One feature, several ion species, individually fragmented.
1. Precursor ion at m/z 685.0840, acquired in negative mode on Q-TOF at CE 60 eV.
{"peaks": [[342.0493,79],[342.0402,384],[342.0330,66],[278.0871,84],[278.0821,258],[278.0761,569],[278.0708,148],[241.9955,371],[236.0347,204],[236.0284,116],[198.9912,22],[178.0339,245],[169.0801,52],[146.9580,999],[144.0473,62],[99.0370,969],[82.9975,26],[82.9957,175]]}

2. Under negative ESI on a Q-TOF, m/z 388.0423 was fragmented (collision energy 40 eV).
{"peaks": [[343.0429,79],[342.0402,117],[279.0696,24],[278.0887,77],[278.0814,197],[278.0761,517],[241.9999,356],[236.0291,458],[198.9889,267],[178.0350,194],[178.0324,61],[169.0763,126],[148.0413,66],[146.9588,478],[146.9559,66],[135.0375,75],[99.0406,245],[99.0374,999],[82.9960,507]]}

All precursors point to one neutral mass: 343.0456 from 685.0840 as [2M-H]-, 343.0441 from 388.0423 as [M+HCOO]-.
FORMULA: C13H14FN3O3S2
FRAGMENTS: from the [M+HCOO]- precursor, 342.0402 C13H13FN3O3S2-; 278.0761 C13H13FN3OS-; 198.9889 C8H7O2S2-; 99.0374 C4H4FN2-; 82.9960 C4H3S-
SMILES: Cc1[nH]nc(C(=O)NC2CC(C)S(=O)(=O)c3sccc32)c1F
